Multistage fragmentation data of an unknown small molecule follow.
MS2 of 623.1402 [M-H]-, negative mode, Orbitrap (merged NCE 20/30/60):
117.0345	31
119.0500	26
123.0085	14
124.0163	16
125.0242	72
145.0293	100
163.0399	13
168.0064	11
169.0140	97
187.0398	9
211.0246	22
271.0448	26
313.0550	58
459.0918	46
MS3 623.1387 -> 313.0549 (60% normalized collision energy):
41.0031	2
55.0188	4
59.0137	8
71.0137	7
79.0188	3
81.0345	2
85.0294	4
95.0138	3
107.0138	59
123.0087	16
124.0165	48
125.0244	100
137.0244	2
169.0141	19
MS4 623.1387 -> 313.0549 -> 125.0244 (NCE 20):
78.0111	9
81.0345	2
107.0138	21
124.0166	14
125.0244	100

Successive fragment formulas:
C31H27O14- -(C18H14O5)-> C13H13O9- -(C7H8O6)-> C6H5O3-
1. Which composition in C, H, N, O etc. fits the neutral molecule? C31H28O14
2. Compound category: Phenylpropanoids and polyketides > Tannins
3. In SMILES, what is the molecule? c1cc(O)ccc1C=CC(=O)OCC1OC(OC(=O)c2cc(O)c(O)c(O)c2)C(OC(=O)C=Cc2ccc(O)cc2)C(O)C1O
